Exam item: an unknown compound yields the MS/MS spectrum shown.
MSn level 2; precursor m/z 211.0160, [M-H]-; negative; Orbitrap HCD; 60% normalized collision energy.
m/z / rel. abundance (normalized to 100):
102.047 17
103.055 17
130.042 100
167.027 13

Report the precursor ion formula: C10H8ClO3-. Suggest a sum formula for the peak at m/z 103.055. C8H7-. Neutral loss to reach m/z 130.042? CH2ClO2. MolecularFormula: C10H9ClO3. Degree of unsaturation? 6. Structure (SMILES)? O=C(O)C1CCOc2c(Cl)cccc21. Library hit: 8-Chlorochroman-4-carboxylic acid.
